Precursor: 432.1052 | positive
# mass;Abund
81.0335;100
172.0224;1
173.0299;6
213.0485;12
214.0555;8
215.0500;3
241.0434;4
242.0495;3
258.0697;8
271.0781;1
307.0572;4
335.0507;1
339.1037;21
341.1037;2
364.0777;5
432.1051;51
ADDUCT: [M+H]+
FORMULA: C20H21N3O4S2
SMILES: CCS(=O)(=O)N1CCc2cc(-c3csc(CC(=O)NCc4ccco4)n3)ccc21
INSTRUMENT: Bruker timsTOF Pro 2
COLLISION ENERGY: stepped 20/40/60 eV
CCS: 212.1
